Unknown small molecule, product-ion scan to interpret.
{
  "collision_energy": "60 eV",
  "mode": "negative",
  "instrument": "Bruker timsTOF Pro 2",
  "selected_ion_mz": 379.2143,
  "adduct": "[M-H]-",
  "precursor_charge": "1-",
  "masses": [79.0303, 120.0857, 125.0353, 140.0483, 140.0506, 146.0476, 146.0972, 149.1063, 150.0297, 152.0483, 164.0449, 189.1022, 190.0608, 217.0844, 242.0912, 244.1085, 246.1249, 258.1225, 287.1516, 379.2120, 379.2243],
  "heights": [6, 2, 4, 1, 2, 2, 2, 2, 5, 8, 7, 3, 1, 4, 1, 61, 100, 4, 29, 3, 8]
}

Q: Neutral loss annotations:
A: C7H8 (toluene) to 287.1516
Q: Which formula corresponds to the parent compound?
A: C22H28N4O2
Q: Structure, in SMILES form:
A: C1CCC23CN(Cc4ccccc4)CC2(C1)CN(c1cc(=O)n(C)c(=O)[nH]1)C3
